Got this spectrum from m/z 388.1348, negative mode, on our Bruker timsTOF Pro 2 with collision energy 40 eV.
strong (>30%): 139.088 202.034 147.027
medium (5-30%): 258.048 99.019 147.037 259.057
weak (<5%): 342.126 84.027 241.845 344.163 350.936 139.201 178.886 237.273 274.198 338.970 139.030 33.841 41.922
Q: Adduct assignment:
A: [M+HCOO]-
Q: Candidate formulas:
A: C17H26ClNO2S (-2.0 ppm), C18H21N3O2S (+3.3 ppm), C10H26ClN7S2 (-4.0 ppm); 58 CHNOPSFCl formulas within 10 ppm
Q: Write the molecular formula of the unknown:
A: C18H21N3O2S
Q: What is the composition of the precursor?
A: C19H22N3O4S-
Q: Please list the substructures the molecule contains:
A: lactam, urea, benzene ring, piperazine, thiophene
Q: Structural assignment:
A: O=C(NCCc1csc2ccccc12)N1CCN(C2CC2)C(=O)C1
Q: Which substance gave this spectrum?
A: N-[2-(1-benzothiophen-3-yl)ethyl]-4-cyclopropyl-3-oxopiperazine-1-carboxamide
